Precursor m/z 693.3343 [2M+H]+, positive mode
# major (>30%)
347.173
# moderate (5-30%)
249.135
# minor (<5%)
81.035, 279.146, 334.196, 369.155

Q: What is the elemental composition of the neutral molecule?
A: C17H22N4O4
Q: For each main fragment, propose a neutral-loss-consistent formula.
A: 279.146 C13H19N4O3+, 249.135 C12H17N4O2+, 81.035 C5H5O+
Q: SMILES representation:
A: [nH]1nc(C2C(C3CC3)CCN2C(=O)COCc2ccco2)n(C)c1=O
Q: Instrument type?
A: Bruker timsTOF Pro 2
Q: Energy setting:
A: 20 eV
Q: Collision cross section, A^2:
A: 247.2
